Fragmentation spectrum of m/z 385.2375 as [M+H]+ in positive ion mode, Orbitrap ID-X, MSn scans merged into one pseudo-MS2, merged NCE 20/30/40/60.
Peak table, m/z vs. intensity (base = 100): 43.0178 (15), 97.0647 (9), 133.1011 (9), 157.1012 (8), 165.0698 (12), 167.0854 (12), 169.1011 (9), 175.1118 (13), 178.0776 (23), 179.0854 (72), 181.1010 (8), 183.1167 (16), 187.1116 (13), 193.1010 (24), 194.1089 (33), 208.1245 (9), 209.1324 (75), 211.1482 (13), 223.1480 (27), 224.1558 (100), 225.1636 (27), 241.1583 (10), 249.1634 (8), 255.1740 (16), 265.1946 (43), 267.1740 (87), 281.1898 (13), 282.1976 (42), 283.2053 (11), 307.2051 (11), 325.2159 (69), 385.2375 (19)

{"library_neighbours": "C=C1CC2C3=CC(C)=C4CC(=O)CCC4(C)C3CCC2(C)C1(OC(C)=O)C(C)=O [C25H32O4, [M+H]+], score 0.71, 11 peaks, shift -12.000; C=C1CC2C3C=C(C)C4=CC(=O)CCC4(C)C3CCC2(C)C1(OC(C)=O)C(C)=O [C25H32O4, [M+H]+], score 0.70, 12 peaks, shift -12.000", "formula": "C24H32O4", "fragments": "325.2159 C22H29O2+, 282.1976 C20H26O+, 267.1740 C19H23O+, 265.1946 C20H25+, 225.1636 C17H21+, 224.1558 C17H20+, 209.1324 C16H17+, 194.1089 C15H14+", "neutral_losses": "C2H4O2 (acetic acid) to 325.2159", "class": "Pregnane steroids", "smiles": "CC(=O)OC1(C(C)=O)CCC2C3C=C(C)C4=CC(=O)CCC4(C)C3CCC21C", "name": "Megestrol acetate"}
